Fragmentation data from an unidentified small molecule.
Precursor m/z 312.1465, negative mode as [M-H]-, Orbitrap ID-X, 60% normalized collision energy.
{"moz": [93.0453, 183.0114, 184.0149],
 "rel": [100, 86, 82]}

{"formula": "C16H19N5O2", "rdbe": "10", "groups": "amide; pyridine; morpholine", "smiles": "Cc1cc(C(=O)NCc2cccc(N3CCOCC3)n2)cnn1"}
